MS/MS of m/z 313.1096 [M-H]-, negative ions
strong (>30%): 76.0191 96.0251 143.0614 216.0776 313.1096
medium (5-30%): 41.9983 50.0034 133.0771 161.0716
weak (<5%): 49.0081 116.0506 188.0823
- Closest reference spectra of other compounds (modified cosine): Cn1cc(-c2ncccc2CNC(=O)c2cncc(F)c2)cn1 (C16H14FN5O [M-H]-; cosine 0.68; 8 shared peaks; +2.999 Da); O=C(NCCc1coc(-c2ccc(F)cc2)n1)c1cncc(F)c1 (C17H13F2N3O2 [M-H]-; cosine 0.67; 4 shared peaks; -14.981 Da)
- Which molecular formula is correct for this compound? C16H15FN4O2
- Major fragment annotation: 216.0776 C11H10N3O2-; 143.0614 C9H7N2-; 133.0771 C8H9N2-; 96.0251 C5H3FN-; 76.0191 C5H2N-
- Seeing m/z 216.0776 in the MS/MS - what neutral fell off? C5H4FN
- Write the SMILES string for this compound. C(=O)(NCc1cncc(N2CCCC2=O)c1)c1cncc(F)c1
- Can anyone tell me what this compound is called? 5-fluoro-N-{[5-(2-oxopyrrolidin-1-yl)pyridin-3-yl]methyl}pyridine-3-carboxamide
- Instrument: Orbitrap ID-X, MSn scans merged into one pseudo-MS2
- Which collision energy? merged NCE 15/20/30/40/45/60
